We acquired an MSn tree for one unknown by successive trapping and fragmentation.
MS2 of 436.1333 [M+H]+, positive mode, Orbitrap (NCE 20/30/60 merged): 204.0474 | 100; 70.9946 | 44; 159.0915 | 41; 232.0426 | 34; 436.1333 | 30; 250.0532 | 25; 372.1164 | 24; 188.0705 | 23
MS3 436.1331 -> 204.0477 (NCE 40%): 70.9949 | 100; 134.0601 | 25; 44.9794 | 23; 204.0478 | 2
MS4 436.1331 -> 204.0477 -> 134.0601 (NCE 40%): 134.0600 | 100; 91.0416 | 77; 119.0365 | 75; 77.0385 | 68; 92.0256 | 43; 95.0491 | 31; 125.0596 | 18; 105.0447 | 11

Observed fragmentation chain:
C23H22N3O4S+ -(C12H12N2O3)-> C11H10NOS+
Q: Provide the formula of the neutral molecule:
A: C23H21N3O4S
Q: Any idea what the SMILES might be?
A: COc1cccc(-c2nc(CC(=O)NC(Cc3c[nH]c4ccccc34)C(=O)O)cs2)c1
